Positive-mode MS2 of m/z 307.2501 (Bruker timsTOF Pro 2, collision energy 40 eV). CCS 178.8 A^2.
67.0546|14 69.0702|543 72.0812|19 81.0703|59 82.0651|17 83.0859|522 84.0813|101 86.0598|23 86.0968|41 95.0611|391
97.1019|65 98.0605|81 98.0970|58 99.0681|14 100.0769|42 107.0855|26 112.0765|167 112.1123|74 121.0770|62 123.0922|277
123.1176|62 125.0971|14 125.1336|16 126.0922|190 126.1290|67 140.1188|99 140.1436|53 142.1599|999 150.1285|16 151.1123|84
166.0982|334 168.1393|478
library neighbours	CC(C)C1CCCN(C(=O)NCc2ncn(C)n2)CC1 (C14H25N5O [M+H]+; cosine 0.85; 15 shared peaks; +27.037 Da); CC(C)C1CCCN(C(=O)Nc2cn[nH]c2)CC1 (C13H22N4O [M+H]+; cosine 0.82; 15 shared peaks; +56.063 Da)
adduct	[M+H]+
formula	C17H30N4O
rdbe	5
groups	urea, pyrrolidine, pyrazole
smiles	Cc1[nH]ncc1CCCNC(=O)N1CCCC1CC(C)(C)C
name	2-(2,2-dimethylpropyl)-N-[3-(5-methyl-1H-pyrazol-4-yl)propyl]pyrrolidine-1-carboxamide
